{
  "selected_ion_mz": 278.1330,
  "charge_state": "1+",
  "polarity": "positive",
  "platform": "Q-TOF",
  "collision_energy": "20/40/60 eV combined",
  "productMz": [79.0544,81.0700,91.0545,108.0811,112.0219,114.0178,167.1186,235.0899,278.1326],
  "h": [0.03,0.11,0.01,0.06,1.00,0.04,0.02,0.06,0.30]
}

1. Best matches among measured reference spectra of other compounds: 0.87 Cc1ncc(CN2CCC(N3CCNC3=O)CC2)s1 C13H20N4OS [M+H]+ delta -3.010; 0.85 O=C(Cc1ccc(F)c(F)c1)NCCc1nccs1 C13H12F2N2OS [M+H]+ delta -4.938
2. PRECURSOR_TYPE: [M+H]+
3. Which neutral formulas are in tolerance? C11H17F6N (-2.9 ppm), C12H24NO2PS (-2.9 ppm), C14H19N3OS (+3.0 ppm), C6H15F4N7O (-6.1 ppm), C16H20ClNO (+8.6 ppm); 20 CHNOPSFCl formulas within 10 ppm
4. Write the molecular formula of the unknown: C14H19N3OS
5. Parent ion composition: C14H20N3OS+
6. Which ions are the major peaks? 235.0899 C12H15N2OS+; 112.0219 C5H6NS+; 108.0811 C7H10N+; 81.0700 C6H9+
7. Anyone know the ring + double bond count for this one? 7
8. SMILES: CN(CCc1nccs1)C(=O)C1(C#N)CCCCC1
